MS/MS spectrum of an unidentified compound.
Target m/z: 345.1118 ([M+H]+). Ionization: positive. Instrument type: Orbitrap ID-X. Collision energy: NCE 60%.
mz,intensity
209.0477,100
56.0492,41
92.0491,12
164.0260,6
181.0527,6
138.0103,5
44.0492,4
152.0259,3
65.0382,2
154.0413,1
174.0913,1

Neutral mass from [M+H]+: 345.1118 - 1.0073 = 344.1045 Da.
Of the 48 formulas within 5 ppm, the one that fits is C17H17ClN4O2 (+1.5 ppm, RDBE 11).
Interpretation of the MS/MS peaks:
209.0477 C10H10ClN2O+, loss of C7H8N2O
181.0527 C9H10ClN2+, loss of C8H8N2O2
164.0260 C9H7ClN+, loss of C8H11N3O2
138.0103 C7H5ClN+, loss of C10H13N3O2
92.0491 C6H6N+, loss of C11H12ClN3O2
56.0492 C3H6N+, loss of C14H12ClN3O2
44.0492 C2H6N+, loss of C15H12ClN3O2
Parts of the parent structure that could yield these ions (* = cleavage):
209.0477 *CN1CCN(c2cccc(Cl)c2)C1=O
138.0103 *CN(*)c1cccc(Cl)c1
92.0491 *Cc1cccnc1
Taken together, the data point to O=C(CN1CCN(c2cccc(Cl)c2)C1=O)NCc1cccnc1 (C17H17ClN4O2).
